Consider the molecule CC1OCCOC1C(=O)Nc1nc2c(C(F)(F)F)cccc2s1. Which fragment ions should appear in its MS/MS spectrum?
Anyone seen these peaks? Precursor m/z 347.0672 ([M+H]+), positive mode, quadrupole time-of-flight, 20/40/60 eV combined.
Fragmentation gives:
moderate [5-30%]: 172.0032, 255.0401 [C11H9F2N2OS+], 224.9933 [C9H3F2N2OS+]. major [>30%]: 347.0676 [C14H14F3N2O3S+], 219.0202, 199.0140, 101.0602 [C5H9O2+], 319.0726 [C13H14F3N2O2S+].
Collision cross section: 172.2
